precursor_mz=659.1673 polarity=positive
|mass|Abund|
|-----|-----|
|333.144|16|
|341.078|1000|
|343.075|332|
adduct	[2M+Na]+
formula	C15H15ClN4O2
precursor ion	C30H30Cl2N8NaO4+
instrument	Bruker timsTOF Pro 2
collision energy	stepped 20/40/60 eV
ccs	247.3
